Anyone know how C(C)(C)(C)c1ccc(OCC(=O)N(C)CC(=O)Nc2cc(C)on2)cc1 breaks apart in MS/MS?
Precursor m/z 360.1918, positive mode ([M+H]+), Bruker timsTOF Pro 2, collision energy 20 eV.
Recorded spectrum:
  262.145; 100 <C15H20NO3+>
  178.087; 90 <C10H12NO2+>
  342.182; 10 <C19H24N3O3+>
  206.082; 4 <C11H12NO3+>
  150.092; 4 <C9H12NO+>
  234.149; 4 <C14H20NO2+>
  182.093; 3 <C8H12N3O2+>
  163.112; 3 <C11H15O+>
